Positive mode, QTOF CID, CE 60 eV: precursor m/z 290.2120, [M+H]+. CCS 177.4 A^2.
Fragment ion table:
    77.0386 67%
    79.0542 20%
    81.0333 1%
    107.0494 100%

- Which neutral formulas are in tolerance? C18H27NO2 (+1.9 ppm), C15H28FNO3 (-2.1 ppm), C13H28ClN5 (+4.8 ppm), C11H24FN7O (+7.2 ppm), C15H31NO2S (-9.8 ppm); 6 CHNOPSFCl formulas within 10 ppm
- From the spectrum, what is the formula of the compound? C18H27NO2
- Structurally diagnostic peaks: 77.0386 = phenyl
- Functional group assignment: alcohol; tertiary amine; benzene ring; pyrrolidine
- Putative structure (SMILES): c1c(CN2CCCC2(C)CO)cccc1OC1CCCC1
